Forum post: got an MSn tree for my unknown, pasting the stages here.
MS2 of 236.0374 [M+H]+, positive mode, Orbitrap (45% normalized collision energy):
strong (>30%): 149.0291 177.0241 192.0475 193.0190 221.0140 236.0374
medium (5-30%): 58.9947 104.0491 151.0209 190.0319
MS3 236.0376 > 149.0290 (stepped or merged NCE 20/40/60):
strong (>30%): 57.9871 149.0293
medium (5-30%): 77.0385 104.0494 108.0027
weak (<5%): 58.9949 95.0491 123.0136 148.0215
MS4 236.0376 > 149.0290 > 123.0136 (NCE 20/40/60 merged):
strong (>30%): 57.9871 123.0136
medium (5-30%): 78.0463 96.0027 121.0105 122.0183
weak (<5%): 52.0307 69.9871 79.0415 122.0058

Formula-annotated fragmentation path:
C11H10NO3S+ -(C3H3O3)-> C8H7NS+ -(C2H2)-> C6H5NS+
{"formula": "C11H9NO3S", "smiles": "c1cc(OC)ccc1-c1ncc(C(=O)O)s1"}
